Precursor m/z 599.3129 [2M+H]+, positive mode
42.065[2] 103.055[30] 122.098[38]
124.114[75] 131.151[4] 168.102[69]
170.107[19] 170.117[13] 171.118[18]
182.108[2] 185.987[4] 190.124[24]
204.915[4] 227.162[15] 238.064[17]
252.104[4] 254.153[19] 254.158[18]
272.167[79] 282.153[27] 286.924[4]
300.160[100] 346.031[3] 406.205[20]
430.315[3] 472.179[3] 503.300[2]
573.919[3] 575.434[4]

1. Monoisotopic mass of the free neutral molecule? 299.1521
2. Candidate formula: C18H21NO3
3. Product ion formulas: 300.160 C18H22NO3+, 272.167 C17H22NO2+, 168.102 C9H14NO2+, 124.114 C8H14N+, 122.098 C8H12N+
4. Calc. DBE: 9
5. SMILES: O=C(O)C1CC2CCCCC2N1C(=O)C1Cc2ccccc21
6. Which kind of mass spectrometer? Bruker timsTOF Pro 2
7. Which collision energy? 60 eV
8. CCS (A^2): 247.7
